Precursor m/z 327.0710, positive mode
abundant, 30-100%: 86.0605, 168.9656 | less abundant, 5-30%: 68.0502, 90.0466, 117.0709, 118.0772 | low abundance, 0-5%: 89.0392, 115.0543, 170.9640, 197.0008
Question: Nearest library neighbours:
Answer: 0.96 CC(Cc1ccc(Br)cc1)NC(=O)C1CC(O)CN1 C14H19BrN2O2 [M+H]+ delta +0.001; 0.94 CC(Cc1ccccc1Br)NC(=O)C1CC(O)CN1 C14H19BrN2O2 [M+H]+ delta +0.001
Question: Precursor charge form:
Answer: [M+H]+
Question: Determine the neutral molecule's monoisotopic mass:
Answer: 326.0630
Question: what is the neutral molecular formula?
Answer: C14H19BrN2O2
Question: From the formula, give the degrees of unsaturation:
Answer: 6
Question: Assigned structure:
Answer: CC(Cc1cccc(Br)c1)NC(=O)C1CC(O)CN1
Question: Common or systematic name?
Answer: N-[1-(3-bromophenyl)propan-2-yl]-4-hydroxypyrrolidine-2-carboxamide
Question: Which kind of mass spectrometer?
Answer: Bruker timsTOF Pro 2
Question: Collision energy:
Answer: 60 eV
Question: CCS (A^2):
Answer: 163.9
